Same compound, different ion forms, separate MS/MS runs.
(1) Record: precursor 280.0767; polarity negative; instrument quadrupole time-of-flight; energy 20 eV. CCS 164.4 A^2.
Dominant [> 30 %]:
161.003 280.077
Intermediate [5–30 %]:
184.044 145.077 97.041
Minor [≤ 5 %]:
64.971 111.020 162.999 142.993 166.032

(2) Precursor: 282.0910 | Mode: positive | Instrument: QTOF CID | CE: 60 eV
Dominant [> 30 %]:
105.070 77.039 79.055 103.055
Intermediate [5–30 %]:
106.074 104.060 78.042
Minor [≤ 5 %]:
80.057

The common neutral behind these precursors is 281.0840 from 280.0767 as [M-H]-; 281.0837 from 282.0910 as [M+H]+.
Formula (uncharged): C12H15N3O3S
Exercise: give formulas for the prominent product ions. from the [M+H]+ precursor, 105.070 C8H9+, 103.055 C8H7+, 79.055 C6H7+, 77.039 C6H5+
Report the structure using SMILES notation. c1(S(=O)(=O)NCc2ccc(C)cc2)c(N)noc1C
